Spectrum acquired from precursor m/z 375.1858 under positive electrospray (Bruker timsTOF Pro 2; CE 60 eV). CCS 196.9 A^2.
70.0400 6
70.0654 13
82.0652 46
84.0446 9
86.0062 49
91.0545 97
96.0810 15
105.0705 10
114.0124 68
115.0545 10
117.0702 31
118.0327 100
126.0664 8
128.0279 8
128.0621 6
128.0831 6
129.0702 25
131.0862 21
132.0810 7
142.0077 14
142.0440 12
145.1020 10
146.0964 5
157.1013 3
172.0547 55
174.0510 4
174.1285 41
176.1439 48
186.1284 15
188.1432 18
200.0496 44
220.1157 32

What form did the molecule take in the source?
[M+H]+
Formulas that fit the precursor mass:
C14H29F3N4S2 (-0.1 ppm), C17H31N2O3PS (-2.1 ppm), C19H26N4O2S (+2.3 ppm), C15H31FO7S (+2.9 ppm), C18H28ClF5 (-3.9 ppm); 78 CHNOPSFCl formulas within 10 ppm
What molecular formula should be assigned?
C19H26N4O2S
Interpreted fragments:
172.0547 C6H10N3OS+, 118.0327 C4H8NOS+, 114.0124 C3H4N3S+, 91.0545 C7H7+, 86.0062 C3H4NS+
Name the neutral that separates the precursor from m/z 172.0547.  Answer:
C13H17NO
Putative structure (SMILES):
COCCn1cnnc1SCC(=O)N1CCC(Cc2ccccc2)CC1
Assigned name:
1-(4-benzylpiperidin-1-yl)-2-{[4-(2-methoxyethyl)-4H-1,2,4-triazol-3-yl]sulfanyl}ethan-1-one
